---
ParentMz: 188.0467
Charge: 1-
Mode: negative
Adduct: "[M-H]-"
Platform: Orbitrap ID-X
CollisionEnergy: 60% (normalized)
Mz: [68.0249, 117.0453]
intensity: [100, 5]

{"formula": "C9H7N3O2", "smiles": "c1cc(-n2cnnc2)ccc1C(=O)O"}
